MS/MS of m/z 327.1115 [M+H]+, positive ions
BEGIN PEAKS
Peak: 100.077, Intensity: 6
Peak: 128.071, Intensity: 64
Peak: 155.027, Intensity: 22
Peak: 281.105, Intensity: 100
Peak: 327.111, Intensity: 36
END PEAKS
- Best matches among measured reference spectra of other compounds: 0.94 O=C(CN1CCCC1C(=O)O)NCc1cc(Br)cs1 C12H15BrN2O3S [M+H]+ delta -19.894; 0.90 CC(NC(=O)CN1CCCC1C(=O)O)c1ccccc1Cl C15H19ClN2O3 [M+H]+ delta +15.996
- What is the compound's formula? C15H19ClN2O4
- SMILES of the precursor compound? c1c(Cl)ccc(OC)c1CNC(=O)CN1CCCC1C(=O)O
- Instrument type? Bruker timsTOF Pro 2
- Energy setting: 20 eV
- Collision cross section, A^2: 180.9
